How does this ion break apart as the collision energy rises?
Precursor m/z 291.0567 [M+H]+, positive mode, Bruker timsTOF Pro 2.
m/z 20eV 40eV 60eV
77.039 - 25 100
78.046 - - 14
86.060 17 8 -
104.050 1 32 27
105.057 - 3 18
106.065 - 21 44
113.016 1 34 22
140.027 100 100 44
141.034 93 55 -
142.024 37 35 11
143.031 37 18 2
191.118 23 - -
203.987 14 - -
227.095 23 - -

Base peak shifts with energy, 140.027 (C7H7ClN+) first, then 77.039 (C6H5+) at the top of the ramp.
{"fragments": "203.987 C7H7ClNO2S+, 140.027 C7H7ClN+, 113.016 C6H6Cl+, 106.065 C7H8N+, 105.057 C7H7N+, 104.050 C7H6N+, 86.060 C4H8NO+, 77.039 C6H5+", "formula": "C11H15ClN2O3S", "smiles": "Cc1ccc(NS(=O)(=O)N2CCOCC2)cc1Cl"}
